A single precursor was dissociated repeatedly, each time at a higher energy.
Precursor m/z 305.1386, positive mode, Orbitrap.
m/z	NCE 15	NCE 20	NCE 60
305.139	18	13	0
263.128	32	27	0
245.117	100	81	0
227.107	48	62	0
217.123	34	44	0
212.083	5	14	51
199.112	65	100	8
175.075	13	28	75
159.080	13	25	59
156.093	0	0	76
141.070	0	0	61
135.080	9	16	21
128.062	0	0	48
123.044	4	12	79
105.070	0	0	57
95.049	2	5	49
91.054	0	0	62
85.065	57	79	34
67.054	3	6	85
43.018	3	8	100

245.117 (C15H17O3+) rules the low-energy spectrum, and 43.018 (C2H3O+) rules the high-energy one.
Q: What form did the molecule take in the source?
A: [M+H]+
Q: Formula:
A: C17H20O5
Q: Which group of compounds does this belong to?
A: Naphthofurans
Q: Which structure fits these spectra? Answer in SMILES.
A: CC(=O)OC1c2c(C)coc2C(=O)C23OC2CCC(C)C13C
